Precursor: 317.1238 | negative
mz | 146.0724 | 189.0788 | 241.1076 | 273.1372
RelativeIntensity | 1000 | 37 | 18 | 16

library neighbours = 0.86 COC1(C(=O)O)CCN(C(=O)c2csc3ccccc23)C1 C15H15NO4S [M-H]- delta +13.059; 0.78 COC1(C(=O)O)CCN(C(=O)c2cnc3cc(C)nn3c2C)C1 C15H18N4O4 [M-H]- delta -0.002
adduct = [M-H]-
neutral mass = 318.1328
formula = C15H18N4O4
fragments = 189.0788 C9H9N4O-, 146.0724 C8H8N3-
rdbe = 9
groups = carboxylic acid, amide, methoxy, pyridine, pyrrolidine, pyrazole
smiles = Cc1nn(C)c2ncc(C(=O)N3CCC(OC)(C(=O)O)C3)cc12
instrument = Bruker timsTOF Pro 2
collision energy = 40 eV
ccs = 190.4
